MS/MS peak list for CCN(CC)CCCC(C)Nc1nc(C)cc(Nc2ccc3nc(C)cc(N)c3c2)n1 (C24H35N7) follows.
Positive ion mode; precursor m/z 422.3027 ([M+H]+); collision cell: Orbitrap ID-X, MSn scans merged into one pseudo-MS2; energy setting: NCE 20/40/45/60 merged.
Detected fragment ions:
dominant (30-100%):
349.214 [C20H25N6+]
intermediate (5-30%):
86.096 [C5H12N+] 142.159 [C9H20N+] 281.152 [C15H17N6+] 293.152 [C16H17N6+] 422.303 [C24H36N7+]
